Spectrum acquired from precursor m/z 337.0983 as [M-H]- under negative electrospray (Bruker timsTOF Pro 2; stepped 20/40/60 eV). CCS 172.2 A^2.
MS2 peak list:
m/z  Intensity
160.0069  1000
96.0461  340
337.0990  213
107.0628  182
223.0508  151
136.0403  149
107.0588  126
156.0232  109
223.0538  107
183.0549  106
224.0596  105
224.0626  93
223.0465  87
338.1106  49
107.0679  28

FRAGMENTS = 160.0069 C5H6NO3S-; 107.0628 C6H7N2-; 96.0461 C5H6NO-
FORMULA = C14H18N4O4S
RDBE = 8
GROUPS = amide; sulfonamide; pyridine
SMILES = Cc1cccc(NC(=O)CN(C)S(=O)(=O)c2c(C)noc2C)n1
